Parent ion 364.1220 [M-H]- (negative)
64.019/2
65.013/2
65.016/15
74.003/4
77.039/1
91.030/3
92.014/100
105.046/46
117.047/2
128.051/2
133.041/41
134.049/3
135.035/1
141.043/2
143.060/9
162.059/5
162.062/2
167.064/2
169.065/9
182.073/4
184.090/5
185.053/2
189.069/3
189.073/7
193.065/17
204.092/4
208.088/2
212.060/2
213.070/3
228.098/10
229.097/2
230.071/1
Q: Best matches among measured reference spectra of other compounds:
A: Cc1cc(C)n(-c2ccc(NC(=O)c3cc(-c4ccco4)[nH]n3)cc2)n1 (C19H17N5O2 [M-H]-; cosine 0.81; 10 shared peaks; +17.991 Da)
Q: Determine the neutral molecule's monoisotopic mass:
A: 365.1288
Q: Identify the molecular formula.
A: C19H16FN5O2
Q: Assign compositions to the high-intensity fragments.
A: 204.092 C11H11FN3-; 133.041 C7H5N2O-; 105.046 C6H5N2-
Q: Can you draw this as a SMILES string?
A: Cc1cc(C)n(-c2ccc(NC(=O)c3cc(-c4ccco4)[nH]n3)cc2F)n1
Q: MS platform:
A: Bruker timsTOF Pro 2
Q: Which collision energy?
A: 60 eV
Q: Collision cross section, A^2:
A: 197.0
